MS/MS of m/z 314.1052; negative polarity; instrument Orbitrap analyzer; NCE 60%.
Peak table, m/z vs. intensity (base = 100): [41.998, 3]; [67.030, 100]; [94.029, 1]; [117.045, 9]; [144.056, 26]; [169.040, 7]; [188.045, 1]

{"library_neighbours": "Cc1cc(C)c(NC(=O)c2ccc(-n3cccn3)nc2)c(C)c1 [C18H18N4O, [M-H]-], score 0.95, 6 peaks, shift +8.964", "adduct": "[M-H]-", "candidate_formulas": "C15H22FNOS2 (-0.7 ppm), C18H13N5O (+1.5 ppm), C8H22N5O4PS (-1.7 ppm), C14H18FNO6 (+2.1 ppm), C12H20F3NO3S (+2.8 ppm); 22 CHNOPSFCl formulas within 5 ppm", "formula": "C18H13N5O", "diagnostic_ions": "41.998 = cyanate", "groups": "amide; benzene ring; pyridine; pyrazole", "smiles": "O=C(Nc1cccc2ncccc12)c1ccc(-n2cccn2)nc1"}
